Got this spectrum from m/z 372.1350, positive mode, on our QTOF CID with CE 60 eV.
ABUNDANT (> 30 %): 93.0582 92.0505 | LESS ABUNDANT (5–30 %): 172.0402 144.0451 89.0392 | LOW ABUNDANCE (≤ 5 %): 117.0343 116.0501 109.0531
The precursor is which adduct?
[M+H]+
Candidate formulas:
C15H23ClN5O2P (-0.2 ppm), C22H17N3O3 (+2.0 ppm), C19H27Cl2NS (+9.7 ppm); 97 CHNOPSFCl formulas within 10 ppm
What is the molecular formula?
C22H17N3O3
Propose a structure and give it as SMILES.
O=C(Nc1cccc(OCc2cccnc2)c1)c1c[nH]c(=O)c2ccccc12
